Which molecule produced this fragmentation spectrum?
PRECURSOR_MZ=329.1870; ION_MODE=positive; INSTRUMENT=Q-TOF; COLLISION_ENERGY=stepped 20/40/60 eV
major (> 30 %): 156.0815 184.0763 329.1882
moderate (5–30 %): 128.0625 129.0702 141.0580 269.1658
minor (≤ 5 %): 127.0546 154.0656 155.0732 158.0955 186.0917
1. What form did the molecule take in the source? [M+H]+
2. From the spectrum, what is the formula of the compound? C19H24N2O3
3. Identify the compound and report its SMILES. C(C)(C)CC(NC(=O)c1cc2cc(C)ccc2nc1C)C(=O)OC
4. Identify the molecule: methyl 2-[(2,6-dimethylquinolin-3-yl)formamido]-4-methylpentanoate
